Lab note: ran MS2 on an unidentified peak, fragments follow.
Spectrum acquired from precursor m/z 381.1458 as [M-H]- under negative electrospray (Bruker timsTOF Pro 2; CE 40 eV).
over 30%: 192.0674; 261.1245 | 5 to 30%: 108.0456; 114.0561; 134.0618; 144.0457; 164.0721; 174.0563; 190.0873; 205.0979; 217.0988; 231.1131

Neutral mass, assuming [M-H]-: 381.1458 + 1.0073 = 382.1531 Da.
At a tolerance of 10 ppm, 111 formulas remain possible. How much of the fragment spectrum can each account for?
C21H22N2O5 +0.5 ppm, 100%
C14H22N8O3S -1.3 ppm, 100%
C18H23FN2O6 -2.5 ppm, 100%
C14H19F5N6O -2.5 ppm, 100%
C16H23ClN6O3 +2.8 ppm, 100%
Fragment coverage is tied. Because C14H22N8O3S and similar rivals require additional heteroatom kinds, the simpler C21H22N2O5 is chosen (+0.5 ppm; RDBE 12).
What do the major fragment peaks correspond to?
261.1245 C14H17N2O3-, loss of C7H4O2
217.0988 C12H13N2O2-, loss of C9H8O3
192.0674 C10H10NO3-, loss of C11H11NO2
144.0457 C9H6NO-, loss of C12H15NO4
134.0618 C8H8NO-, loss of C13H13NO4
Substructures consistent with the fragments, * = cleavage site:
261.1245 *N1CCCC1C(=O)Nc1ccc2c(c1)OCCCO2
217.0988 *NC(=O)C1CCCN1C(=O)c1ccccc1*
192.0674 *C(=O)Nc1ccc2c(c1)OCCCO2
Formula C21H22N2O5 - structure c12ccc(NC(=O)C3CCCN3C(=O)c3ccccc3O)cc1OCCCO2.
